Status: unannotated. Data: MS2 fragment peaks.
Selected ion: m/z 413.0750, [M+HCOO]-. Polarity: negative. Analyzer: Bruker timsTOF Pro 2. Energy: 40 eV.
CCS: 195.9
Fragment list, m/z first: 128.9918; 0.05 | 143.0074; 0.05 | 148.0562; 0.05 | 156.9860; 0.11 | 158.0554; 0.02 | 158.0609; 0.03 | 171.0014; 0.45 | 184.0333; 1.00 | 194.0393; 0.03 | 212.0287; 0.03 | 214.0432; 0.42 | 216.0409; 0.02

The [M+HCOO]- assignment implies a neutral mass of 413.0750 - 44.9982 = 368.0768 Da.
Taking C17H18ClFN2O2S from the 155 candidates at 10 ppm (+1.7 ppm error, RDBE 9).
Diagnostic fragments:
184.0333 C9H8ClFN-, loss of C9H11NO4S
171.0014 C8H5ClFO-, loss of C10H14N2O3S
158.0609 C10H8NO-, loss of C8H11ClFNO3S
156.9860 C7H3ClFO-, loss of C11H16N2O3S
148.0562 C9H7FN-, loss of C9H12ClNO4S
143.0074 C7H5ClF-, loss of C11H14N2O4S
128.9918 C6H3ClF-, loss of C12H16N2O4S
Structural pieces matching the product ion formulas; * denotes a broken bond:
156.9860 *OC(*)c1ccc(F)c(Cl)c1
143.0074 *C(*)c1ccc(F)c(Cl)c1
128.9918 *c1ccc(F)c(Cl)c1
Name: 2-(3-chloro-4-fluorophenyl)-N-[2-(thiophen-2-yl)ethyl]morpholine-4-carboxamide; Formula: C17H18ClFN2O2S; SMILES: C(=O)(NCCc1cccs1)N1CCOC(c2ccc(F)c(Cl)c2)C1
